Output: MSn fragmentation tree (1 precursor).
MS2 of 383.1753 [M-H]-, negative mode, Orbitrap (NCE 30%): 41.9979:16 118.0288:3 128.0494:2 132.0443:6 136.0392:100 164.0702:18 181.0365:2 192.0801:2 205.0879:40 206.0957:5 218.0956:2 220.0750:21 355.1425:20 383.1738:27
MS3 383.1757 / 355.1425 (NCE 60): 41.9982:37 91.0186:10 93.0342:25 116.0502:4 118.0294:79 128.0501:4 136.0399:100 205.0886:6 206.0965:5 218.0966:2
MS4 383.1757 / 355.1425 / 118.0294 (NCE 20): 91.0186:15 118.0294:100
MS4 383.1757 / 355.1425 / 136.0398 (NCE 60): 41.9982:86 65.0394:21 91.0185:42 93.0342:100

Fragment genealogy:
C25H23N2O2-, minus C2H4 gives C23H19N2O2-, minus C16H15NO gives C7H4NO-
C25H23N2O2-, minus C2H4 gives C23H19N2O2-, minus C16H13N gives C7H6NO2-
formula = C25H24N2O2
smiles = CCOc1ccccc1C(=O)NCC(c1ccccc1)c1c[nH]c2ccccc12
